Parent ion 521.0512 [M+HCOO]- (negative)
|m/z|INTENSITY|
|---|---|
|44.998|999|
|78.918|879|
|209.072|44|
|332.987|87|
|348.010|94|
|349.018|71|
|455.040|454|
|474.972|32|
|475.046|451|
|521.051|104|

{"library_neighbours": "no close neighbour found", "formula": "C22H19BrF2N2O3", "class": "Benzenoids > Benzene and substituted derivatives > Benzoic acids and derivatives", "smiles": "c1cc(F)cc(F)c1COc1cc(C)n(-c2cc(C(=O)NC)ccc2C)c(=O)c1Br", "instrument": "Orbitrap ID-X", "collision_energy": "merged NCE 15/20/60"}
